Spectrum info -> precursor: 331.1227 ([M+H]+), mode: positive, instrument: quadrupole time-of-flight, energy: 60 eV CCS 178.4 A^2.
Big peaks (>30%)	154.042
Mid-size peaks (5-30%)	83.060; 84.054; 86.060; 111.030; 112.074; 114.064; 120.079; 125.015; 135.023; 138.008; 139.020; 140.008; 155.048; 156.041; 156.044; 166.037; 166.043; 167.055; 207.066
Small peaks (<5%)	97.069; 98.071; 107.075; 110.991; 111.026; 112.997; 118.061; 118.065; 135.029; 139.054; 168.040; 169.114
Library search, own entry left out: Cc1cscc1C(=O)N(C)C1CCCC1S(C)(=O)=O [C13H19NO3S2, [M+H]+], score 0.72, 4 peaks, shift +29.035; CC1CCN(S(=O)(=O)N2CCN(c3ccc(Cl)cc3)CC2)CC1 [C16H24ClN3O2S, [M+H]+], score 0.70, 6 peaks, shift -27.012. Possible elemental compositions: C13H25ClFO4P (-2.7 ppm), C15H23ClN2O2S (-4.4 ppm), C11H24FN2O4PS (-7.3 ppm), C9H19FN4O8 (-9.9 ppm); 67 CHNOPSFCl formulas within 10 ppm. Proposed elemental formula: C15H23ClN2O2S. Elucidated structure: c1cc(N2CCN(CCS(=O)(=O)C(C)C)CC2)ccc1Cl. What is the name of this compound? 1-(4-chlorophenyl)-4-[2-(propane-2-sulfonyl)ethyl]piperazine.
